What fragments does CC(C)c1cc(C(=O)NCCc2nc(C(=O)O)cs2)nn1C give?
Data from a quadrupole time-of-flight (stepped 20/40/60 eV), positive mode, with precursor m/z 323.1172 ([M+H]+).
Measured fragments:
+++ (>30%): 151.087; 138.001. ++ (5-30%): 168.114; 156.012; 323.118; 136.064; 110.006; 108.069. + (<5%): 112.022; 305.107; 169.113; 261.117; 276.080.
Ion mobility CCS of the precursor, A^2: 177.6
